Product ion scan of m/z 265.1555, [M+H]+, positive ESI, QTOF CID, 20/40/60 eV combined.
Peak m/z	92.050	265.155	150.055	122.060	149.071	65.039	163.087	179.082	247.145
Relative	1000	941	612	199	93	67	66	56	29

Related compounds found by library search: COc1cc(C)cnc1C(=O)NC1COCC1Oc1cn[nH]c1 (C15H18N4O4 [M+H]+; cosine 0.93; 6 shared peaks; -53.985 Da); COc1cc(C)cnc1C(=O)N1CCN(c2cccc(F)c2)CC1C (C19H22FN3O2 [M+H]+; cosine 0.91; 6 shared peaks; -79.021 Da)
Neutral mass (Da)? 264.1474
Deduce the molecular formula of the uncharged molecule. C14H20N2O3
Annotation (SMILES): COc1cc(C)cnc1C(=O)NCC1CCCOC1
Give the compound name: 3-methoxy-5-methyl-N-[(oxan-3-yl)methyl]pyridine-2-carboxamide
